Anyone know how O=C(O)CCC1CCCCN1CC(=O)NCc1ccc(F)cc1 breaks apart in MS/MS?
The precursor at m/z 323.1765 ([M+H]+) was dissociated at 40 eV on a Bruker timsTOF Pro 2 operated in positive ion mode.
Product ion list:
1) 81.070 / 6 [C6H9+]
2) 84.081 / 7 [C5H10N+]
3) 95.086 / 5 [C7H11+]
4) 98.097 / 7 [C6H12N+]
5) 109.045 / 27 [C7H6F+]
6) 110.097 / 2 [C7H12N+]
7) 122.097 / 2 [C8H12N+]
8) 123.081 / 6 [C8H11O+]
9) 124.112 / 5 [C8H14N+]
10) 134.097 / 4 [C9H12N+]
11) 140.107 / 12 [C8H14NO+]
12) 152.107 / 15 [C9H14NO+]
13) 170.118 / 100 [C9H16NO2+]
14) 287.156 / 4 [C17H20FN2O+]
CCS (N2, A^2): 177.7
